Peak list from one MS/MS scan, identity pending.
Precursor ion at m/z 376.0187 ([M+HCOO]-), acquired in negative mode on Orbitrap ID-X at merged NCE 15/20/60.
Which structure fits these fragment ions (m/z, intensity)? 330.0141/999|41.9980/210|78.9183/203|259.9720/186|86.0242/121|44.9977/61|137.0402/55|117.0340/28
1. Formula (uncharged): C13H15BrFNO3
2. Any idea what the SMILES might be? CC(O)(C(=O)NC1CC(O)C1)c1ccc(F)c(Br)c1
